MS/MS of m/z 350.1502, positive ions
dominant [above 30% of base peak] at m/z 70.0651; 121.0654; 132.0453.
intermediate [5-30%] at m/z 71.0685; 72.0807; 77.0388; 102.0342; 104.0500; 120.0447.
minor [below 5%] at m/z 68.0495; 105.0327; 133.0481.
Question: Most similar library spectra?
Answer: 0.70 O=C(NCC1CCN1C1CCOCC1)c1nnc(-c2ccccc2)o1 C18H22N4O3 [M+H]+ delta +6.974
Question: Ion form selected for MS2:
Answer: [M+H]+
Question: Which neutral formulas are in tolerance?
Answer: C20H19N3O3 (+0.8 ppm), C11H25ClFN3O6 (+3.8 ppm), C19H24ClNO3 (-4.4 ppm); 65 CHNOPSFCl formulas within 10 ppm
Question: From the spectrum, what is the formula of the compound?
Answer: C20H19N3O3
Question: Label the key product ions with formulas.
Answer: 132.0453 C8H6NO+, 120.0447 C7H6NO+, 104.0500 C7H6N+, 102.0342 C7H4N+, 77.0388 C6H5+, 72.0807 C4H10N+, 70.0651 C4H8N+, 68.0495 C4H6N+
Question: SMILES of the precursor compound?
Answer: O=C(Nc1ccccc1)C1CCCN1C(=O)Cc1noc2ccccc12
Question: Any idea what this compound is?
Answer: 1-[2-(1,2-benzoxazol-3-yl)acetyl]-N-phenylpyrrolidine-2-carboxamide
Question: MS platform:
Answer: Bruker timsTOF Pro 2
Question: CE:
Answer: 60 eV
Question: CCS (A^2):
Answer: 182.9
